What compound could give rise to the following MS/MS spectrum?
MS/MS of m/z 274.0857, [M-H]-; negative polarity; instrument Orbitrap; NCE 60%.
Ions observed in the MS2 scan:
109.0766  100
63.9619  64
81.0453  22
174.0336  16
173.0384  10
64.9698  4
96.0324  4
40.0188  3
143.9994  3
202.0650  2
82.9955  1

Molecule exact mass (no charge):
275.0940
Composition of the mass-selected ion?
C10H16N3O4S-
Peak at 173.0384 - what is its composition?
C6H9N2O2S-
Which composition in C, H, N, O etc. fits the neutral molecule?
C10H17N3O4S
Total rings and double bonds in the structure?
4
Identify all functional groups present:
carboxylic acid, sulfonamide, imidazole
Best-matching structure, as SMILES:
CCn1cc(S(=O)(=O)N(C)C(C)C(=O)O)nc1C
Best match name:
(2S)-2-(N-methyl-1-ethyl-2-methyl-1H-imidazole-4-sulfonamido)propanoic acid
